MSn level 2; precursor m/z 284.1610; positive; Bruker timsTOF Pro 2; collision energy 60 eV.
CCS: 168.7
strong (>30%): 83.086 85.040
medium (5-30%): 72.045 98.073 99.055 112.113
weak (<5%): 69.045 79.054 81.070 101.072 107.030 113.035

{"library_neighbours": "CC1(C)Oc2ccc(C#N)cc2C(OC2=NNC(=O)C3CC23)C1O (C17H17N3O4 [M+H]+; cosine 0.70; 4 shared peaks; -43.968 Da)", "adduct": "[M+H]+", "neutral_mass": "283.1532", "formula": "C13H21N3O4", "precursor_ion": "C13H22N3O4+", "fragments": "85.040 C3H5N2O+; 83.086 C6H11+; 72.045 C3H6NO+", "groups": "amide, methoxy", "smiles": "COCc1nn(CC(=O)N(C)C2CCCCC2)c(=O)o1"}
